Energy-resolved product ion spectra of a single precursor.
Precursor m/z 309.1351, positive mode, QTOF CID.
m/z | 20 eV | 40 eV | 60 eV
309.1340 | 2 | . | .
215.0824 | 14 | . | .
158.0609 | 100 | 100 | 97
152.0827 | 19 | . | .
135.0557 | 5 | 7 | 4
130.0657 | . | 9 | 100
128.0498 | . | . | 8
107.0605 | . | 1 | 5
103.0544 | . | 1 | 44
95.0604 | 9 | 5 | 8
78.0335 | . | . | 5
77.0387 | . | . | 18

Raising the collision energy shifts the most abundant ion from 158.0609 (C10H8NO+) to 130.0657 (C9H8N+).
1. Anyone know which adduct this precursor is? [M+H]+
2. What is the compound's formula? C17H16N4O2
3. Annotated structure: N(C(=O)CNC(=O)c1c(C)[nH]c2ccccc12)c1ccccn1
4. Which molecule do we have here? 2-[(2-methyl-1H-indol-3-yl)formamido]-N-(pyridin-2-yl)acetamide
